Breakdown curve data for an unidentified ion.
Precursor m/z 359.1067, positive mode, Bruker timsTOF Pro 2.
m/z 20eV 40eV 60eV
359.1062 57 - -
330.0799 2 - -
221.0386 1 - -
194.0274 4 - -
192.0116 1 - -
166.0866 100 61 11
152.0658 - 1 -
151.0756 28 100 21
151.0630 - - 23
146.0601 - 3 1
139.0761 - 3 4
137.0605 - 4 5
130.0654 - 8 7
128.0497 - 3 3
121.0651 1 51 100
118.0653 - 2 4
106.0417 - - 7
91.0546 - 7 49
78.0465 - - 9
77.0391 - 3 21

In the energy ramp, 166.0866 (C9H12NO2+) starts as the base peak and 121.0651 (C8H9O+) ends as it.
adduct: [M+H]+
fragments: 166.0866 C9H12NO2+; 151.0756 C9H11O2+; 151.0630 C8H9NO2+; 121.0651 C8H9O+; 91.0546 C7H7+; 77.0391 C6H5+
formula: C18H18N2O4S
smiles: COc1ccc(CNS(=O)(=O)c2cnc3ccccc3c2)c(OC)c1
